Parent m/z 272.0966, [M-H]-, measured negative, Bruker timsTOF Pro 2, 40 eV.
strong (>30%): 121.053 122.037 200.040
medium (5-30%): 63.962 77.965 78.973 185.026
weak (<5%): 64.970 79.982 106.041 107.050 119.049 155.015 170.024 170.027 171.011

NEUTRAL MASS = 273.1035
PRECURSOR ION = C12H18NO4S-
FRAGMENTS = 78.973 HNO2S-; 77.965 NO2S-; 63.962 O2S-
FORMULA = C12H19NO4S
RDBE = 4
GROUPS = alcohol; methoxy; sulfonamide; benzene ring
SMILES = CCC(CO)NS(=O)(=O)c1cc(C)ccc1OC
